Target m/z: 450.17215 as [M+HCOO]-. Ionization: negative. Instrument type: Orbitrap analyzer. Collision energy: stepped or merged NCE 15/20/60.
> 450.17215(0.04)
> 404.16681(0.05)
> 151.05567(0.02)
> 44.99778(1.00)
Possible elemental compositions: C22H25F2NO4 (-3.0 ppm), C14H27ClF3N5O3 (-3.7 ppm), C23H24ClN5 (+4.7 ppm), C18H29F2N3OS2 (+4.8 ppm); 55 CHNOPSFCl formulas within 5 ppm
Which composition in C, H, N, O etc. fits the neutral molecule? C22H25F2NO4
Identify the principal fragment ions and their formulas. 404.16681 C22H24F2NO4-
Structural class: 1-benzopyrans
Tentative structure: OC(CNCC(O)C1CCc2cc(F)ccc2O1)C1CCc2cc(F)ccc2O1
What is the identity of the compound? Levonebivolol
